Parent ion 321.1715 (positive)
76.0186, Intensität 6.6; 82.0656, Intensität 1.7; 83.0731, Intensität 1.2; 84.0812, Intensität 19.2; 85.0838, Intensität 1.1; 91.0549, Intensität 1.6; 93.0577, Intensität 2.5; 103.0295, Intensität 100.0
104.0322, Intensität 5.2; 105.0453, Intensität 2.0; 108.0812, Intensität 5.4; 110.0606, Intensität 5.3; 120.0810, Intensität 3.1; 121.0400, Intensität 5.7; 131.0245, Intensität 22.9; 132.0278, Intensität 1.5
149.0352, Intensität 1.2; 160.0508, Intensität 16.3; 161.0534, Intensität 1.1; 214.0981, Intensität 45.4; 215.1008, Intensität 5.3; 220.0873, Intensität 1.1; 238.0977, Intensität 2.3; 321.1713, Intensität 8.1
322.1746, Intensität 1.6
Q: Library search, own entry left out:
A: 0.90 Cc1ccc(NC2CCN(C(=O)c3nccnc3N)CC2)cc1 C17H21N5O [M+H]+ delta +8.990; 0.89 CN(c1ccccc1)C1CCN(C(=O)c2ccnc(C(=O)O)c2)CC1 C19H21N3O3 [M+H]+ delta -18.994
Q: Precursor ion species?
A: [M+H]+
Q: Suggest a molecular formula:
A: C19H20N4O
Q: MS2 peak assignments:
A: 214.0981 C12H12N3O+; 160.0508 C8H6N3O+; 131.0245 C7H3N2O+; 103.0295 C6H3N2+; 84.0812 C5H10N+
Q: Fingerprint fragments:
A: 84.0812 = tetrahydropyridinium (piperidine type)
Q: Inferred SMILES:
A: c1(C(=O)N2CCC(Nc3cccc(C)c3)CC2)cc(C#N)ccn1
Q: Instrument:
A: Bruker timsTOF Pro 2
Q: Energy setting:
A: 20/40/60 eV combined
Q: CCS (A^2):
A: 181.5
